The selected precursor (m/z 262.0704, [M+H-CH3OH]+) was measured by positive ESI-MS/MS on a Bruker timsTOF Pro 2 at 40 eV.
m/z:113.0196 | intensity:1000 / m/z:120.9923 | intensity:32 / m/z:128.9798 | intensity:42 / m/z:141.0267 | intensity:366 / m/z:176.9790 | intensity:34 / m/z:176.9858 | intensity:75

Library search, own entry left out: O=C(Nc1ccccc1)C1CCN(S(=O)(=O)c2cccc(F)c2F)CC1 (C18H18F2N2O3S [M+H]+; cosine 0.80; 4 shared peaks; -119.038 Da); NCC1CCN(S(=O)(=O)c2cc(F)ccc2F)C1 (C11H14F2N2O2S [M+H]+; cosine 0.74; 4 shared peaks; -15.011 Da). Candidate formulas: C12H17F2NO3S (-1.3 ppm), C8H16N5O5P (+1.5 ppm), C12H14F3NO4 (+6.3 ppm), C10H11N7O4 (+7.1 ppm), C8H19ClF2N3O2P (+7.5 ppm); 37 CHNOPSFCl formulas within 10 ppm. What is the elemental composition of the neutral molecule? C12H17F2NO3S. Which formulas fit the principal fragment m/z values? 113.0196 C6H3F2+. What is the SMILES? COC(CNS(=O)(=O)c1cccc(F)c1F)C(C)C.
